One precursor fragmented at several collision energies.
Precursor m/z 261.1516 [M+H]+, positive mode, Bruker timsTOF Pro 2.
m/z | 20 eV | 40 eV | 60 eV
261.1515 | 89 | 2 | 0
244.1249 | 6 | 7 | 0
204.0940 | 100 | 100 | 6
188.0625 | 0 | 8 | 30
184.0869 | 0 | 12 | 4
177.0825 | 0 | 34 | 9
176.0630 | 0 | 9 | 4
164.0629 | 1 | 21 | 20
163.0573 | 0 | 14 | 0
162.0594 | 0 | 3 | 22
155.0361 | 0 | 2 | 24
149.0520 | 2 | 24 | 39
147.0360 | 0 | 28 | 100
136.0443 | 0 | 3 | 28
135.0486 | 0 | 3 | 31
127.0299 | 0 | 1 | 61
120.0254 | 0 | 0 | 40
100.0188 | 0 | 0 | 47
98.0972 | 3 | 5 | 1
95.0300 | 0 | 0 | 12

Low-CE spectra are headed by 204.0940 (C11H11FN3+); high-CE spectra are headed by 147.0360 (C8H4FN2+).
Question: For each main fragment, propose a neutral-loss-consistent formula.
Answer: 204.0940 C11H11FN3+; 188.0625 C10H7FN3+; 184.0869 C11H10N3+; 164.0629 C8H7FN3+; 149.0520 C8H6FN2+; 147.0360 C8H4FN2+; 127.0299 C8H3N2+
Question: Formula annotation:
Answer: C14H17FN4
Question: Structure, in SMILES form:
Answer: C1(C)CN(c2ncnc3cccc(F)c23)CC(C)N1
